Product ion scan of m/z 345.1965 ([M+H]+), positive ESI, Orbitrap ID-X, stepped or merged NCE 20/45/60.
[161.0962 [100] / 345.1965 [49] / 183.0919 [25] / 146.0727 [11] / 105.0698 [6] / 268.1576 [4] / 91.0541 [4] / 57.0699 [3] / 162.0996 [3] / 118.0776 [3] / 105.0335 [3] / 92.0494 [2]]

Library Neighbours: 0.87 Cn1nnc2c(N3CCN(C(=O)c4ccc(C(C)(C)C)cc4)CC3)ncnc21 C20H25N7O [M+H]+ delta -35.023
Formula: C23H24N2O
Precursor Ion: C23H25N2O+
Fragments: 183.0919 C12H11N2+, 161.0962 C11H13O+, 146.0727 C10H10O+
Smiles: CC(C)(C)c1ccc(C(=O)Nc2ccc(Nc3ccccc3)cc2)cc1
